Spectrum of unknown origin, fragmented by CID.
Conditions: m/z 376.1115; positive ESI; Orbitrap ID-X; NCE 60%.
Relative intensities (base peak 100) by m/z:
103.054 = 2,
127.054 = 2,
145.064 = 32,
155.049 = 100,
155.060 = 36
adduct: [M+H]+
formula: C21H17N3O2S
smiles: O=C(NCCNC(=O)c1cccc2ccccc12)c1nc2ccccc2s1
